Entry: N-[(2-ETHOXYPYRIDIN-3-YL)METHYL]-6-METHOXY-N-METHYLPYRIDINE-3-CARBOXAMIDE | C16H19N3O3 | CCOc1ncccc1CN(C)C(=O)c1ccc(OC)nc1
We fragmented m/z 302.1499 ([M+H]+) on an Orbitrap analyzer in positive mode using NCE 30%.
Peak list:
major (over 30%): m/z 108.0440, 136.0391, 136.0754, 167.0815
moderate (5 to 30%): m/z 110.0597, 195.1129
minor (up to 5%): m/z 80.0491
